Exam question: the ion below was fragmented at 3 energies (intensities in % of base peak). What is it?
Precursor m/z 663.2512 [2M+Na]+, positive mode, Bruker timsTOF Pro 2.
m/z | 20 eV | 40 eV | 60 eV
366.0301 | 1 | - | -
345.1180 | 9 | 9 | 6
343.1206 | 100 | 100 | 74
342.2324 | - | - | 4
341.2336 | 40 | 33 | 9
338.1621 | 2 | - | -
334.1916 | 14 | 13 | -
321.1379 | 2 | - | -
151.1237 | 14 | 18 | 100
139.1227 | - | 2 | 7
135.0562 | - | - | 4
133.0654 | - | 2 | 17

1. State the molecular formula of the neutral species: C15H20N4O2S
2. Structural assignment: O=C(NCC1CC1)C1CSCN1C(=O)c1cc(C2CC2)[nH]n1
